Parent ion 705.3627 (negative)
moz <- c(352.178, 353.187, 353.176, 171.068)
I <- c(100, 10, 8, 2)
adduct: [2M-H]-
formula: C19H23N5O2
groups: amide; pyridine; pyrazole
smiles: C1(C(=O)N2CC(C(=O)Nc3cc(-c4ccncc4)n[nH]3)C2)CCCCC1
instrument: Bruker timsTOF Pro 2
collision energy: 20 eV
ccs: 279.0
